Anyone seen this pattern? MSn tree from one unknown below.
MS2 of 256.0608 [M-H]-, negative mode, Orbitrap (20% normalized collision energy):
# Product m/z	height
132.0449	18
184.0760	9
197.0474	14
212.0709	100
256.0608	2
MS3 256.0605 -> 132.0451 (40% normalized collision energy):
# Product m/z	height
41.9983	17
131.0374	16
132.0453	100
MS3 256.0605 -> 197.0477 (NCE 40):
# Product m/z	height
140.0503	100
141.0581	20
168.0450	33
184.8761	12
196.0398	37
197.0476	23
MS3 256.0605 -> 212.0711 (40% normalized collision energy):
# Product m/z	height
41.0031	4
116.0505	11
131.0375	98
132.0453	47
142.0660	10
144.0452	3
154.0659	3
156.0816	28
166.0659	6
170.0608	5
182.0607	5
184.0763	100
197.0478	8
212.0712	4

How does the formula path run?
C14H10NO4- -(C6H4O3)-> C8H6NO-
C14H10NO4- -(C2H3O2)-> C12H7NO2-
C14H10NO4- -(CO2)-> C13H10NO2-
Formula: C14H11NO4
Smiles: O=C(O)c1occc1CN1C(=O)Cc2ccccc21
Name: 3-[(2-oxo-2,3-dihydro-1H-indol-1-yl)methyl]furan-2-carboxylic acid
